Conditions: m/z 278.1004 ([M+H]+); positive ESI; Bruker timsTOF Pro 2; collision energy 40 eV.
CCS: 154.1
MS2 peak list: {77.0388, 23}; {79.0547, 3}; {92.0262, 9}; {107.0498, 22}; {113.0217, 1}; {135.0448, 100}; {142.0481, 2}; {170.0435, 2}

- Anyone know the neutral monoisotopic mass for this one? 277.0926
- Any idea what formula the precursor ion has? C12H15F3NO3+
- Which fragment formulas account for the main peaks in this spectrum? 77.0388 C6H5+
- Propose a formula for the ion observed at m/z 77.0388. C6H5+
- Single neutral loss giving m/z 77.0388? C6H10F3NO3
- Notable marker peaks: 77.0388 = phenyl
- Chemical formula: C12H14F3NO3
- how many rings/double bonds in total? 5
- Which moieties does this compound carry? amide, alcohol, methoxy, benzene ring, trifluoromethyl
- Top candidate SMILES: COc1ccc(C(=O)N(C)CC(O)C(F)(F)F)cc1
